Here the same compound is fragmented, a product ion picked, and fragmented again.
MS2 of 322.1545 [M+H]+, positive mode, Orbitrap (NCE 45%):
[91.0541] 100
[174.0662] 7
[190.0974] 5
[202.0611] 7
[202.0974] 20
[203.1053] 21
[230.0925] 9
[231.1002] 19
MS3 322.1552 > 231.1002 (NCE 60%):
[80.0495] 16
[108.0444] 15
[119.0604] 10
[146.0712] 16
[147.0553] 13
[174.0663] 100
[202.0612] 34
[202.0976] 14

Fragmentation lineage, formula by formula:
C19H20N3O2+ -(C7H7)-> C12H13N3O2+
formula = C19H19N3O2
smiles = CCn1ccnc(Nc2ccc(OCc3ccccc3)cc2)c1=O
